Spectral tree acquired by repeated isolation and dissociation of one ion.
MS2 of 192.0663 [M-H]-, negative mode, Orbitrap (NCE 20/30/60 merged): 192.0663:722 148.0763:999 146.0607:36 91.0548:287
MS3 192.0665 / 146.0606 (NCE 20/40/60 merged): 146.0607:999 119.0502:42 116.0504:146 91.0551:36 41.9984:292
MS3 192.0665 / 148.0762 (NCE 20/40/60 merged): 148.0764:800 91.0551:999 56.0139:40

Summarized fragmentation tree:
C10H10NO3-, minus CH2O2 gives C9H8NO-
C10H10NO3-, minus CO2 gives C9H10NO-
Formula	C10H11NO3
Class	Organic acids and derivatives / Carboxylic acids and derivatives
Smiles	C(=O)(O)CNC(=O)c1ccc(C)cc1
Name	4-Methylhippuric acid
